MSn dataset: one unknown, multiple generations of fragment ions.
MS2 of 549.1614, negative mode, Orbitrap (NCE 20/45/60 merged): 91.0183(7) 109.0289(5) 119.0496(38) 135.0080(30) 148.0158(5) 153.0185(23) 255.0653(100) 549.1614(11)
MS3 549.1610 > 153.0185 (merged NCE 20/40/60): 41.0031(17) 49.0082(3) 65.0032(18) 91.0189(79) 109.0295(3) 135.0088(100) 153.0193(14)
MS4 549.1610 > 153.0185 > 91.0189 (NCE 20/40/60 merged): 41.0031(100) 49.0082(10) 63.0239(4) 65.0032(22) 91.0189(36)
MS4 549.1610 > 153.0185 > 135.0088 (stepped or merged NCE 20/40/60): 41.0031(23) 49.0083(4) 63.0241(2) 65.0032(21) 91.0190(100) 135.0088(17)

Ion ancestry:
C26H29O13- -(C19H24O9)-> C7H5O4- -(CH2O3)-> C6H3O-
C26H29O13- -(C19H24O9)-> C7H5O4- -(H2O)-> C7H3O3-
ADDUCT	[M-H]-
FORMULA	C26H30O13
CLASS	Flavonoids
NP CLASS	Shikimates and Phenylpropanoids; Flavonoids
SMILES	O=C(C=Cc1ccc(O)cc1)c1ccc(OC2OC(CO)C(O)C(O)C2OC2OCC(O)(CO)C2O)cc1O
NAME	Licraside
REPORTED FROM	Glycyrrhiza uralensis, Glycyrrhiza inflata, Glycyrrhiza glabra and 1 more
